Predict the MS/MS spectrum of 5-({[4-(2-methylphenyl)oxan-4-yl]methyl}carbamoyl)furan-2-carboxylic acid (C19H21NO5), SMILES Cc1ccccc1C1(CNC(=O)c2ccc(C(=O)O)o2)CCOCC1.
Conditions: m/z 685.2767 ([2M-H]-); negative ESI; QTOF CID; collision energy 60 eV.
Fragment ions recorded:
298.1451 100 C18H20NO3-
123.0322 41 C6H5NO2-
228.1383 6 C15H18NO-
175.1128 5 C12H15O-
145.1019 5 C11H13-
CCS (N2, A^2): 271.6
